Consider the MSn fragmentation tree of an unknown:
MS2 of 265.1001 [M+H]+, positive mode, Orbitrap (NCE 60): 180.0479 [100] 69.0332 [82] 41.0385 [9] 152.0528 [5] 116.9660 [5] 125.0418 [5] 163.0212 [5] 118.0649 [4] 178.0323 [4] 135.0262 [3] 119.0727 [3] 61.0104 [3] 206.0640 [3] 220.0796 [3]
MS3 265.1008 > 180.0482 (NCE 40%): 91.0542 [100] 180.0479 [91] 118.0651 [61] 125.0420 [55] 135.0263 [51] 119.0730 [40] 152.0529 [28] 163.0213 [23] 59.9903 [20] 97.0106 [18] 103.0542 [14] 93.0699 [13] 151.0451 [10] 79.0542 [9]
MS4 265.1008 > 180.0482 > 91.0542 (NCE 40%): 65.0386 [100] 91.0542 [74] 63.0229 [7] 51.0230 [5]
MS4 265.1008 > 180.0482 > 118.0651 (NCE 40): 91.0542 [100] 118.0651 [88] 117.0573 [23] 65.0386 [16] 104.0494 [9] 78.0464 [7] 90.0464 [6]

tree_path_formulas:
C13H17N2O2S+ -(C4H7NO)-> C9H10NOS+ -(CH2OS)-> C8H8N+
Formula	C13H16N2O2S
Smiles	NC(=O)c1c(NC(=O)C2CC2)sc2c1CCCC2
